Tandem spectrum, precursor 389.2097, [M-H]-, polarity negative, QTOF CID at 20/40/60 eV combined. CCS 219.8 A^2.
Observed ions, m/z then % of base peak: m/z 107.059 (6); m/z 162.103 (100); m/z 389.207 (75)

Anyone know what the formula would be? C22H26N6O
Does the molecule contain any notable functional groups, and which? urea; benzene ring; pyridine; piperazine; pyrazole
Propose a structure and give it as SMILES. CCc1c(NC(=O)N2CCN(c3ccncc3)CC2)cnn1-c1cccc(C)c1
Chemical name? N-[5-ethyl-1-(3-methylphenyl)-1H-pyrazol-4-yl]-4-(pyridin-4-yl)piperazine-1-carboxamide
